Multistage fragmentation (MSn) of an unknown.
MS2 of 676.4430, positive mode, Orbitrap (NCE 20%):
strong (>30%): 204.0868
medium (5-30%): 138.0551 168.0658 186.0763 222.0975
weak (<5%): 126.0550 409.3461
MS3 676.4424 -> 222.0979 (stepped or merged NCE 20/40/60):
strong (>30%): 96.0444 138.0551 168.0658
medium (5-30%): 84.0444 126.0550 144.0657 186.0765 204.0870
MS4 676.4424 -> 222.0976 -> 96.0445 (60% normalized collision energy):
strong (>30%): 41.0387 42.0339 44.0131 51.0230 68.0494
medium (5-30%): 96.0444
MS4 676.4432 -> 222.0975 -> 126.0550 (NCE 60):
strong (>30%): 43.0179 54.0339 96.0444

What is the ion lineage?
C38H62NO9+ -(C30H46O3)-> C8H16NO6+ -(C3H10O5)-> C5H6NO+
C38H62NO9+ -(C30H46O3)-> C8H16NO6+ -(C2H8O4)-> C6H8NO2+
- By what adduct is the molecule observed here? [M+H]+
- Which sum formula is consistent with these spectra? C38H61NO9
- Connectivity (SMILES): CC(=O)NC1C(OC2CCC3(C)C(CCC4(C)C3CC=C3C5CC(C)(C)CCC5(C(=O)O)C(O)CC34C)C2(C)C)OC(CO)C(O)C1O
- Genus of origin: Tetrapleura
